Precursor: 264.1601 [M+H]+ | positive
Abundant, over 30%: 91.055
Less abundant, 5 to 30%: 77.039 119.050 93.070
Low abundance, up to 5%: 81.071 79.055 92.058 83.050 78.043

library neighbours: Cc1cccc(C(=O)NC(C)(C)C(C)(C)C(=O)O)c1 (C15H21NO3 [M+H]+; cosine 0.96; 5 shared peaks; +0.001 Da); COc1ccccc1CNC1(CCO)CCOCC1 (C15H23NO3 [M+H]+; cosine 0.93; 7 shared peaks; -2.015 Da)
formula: C15H21NO3
diagnostic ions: 77.039 = phenyl
groups: amide; alcohol; benzene ring
smiles: Cc1ccc(C(=O)NC2(CCO)CCOCC2)cc1
instrument: Bruker timsTOF Pro 2
collision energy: 60 eV
ccs: 158.6
